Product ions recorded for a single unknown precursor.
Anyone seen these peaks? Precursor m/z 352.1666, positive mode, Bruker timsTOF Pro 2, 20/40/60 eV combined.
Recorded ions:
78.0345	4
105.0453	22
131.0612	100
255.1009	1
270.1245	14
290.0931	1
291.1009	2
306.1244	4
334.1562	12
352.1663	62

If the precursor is [M+H]+, then M = 352.1666 - 1.0073 = 351.1593 Da.
The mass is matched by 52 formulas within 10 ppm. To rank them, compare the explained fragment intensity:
C13H21N9OS +1.0 ppm, 99%
C20H21N3O3 +2.9 ppm, 99%
C14H22N7O2P +5.9 ppm, 99%
C13H18FN9O2 +7.3 ppm, 99%
Result: C20H21N3O3 (+2.9 ppm, RDBE 12). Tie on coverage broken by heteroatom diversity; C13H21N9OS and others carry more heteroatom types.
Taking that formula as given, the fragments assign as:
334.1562 C20H20N3O2+, loss of water (H2O)
306.1244 C18H16N3O2+, loss of C2H6O
270.1245 C15H16N3O2+, loss of C5H6O
131.0612 C8H7N2+, loss of C12H15NO3
78.0345 C5H4N+, loss of C15H18N2O3
Formula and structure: C20H21N3O3; COc1ccc(NC(=O)C2CCC2)cc1OCc1cn2ccccc2n1
